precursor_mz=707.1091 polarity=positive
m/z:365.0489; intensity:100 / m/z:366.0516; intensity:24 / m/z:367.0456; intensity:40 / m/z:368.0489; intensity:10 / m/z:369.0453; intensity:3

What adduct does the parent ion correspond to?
[2M+Na]+
What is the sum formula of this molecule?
C18H15ClN2OS
Which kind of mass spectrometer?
Bruker timsTOF Pro 2
Which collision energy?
stepped 20/40/60 eV
CCS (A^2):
249.9
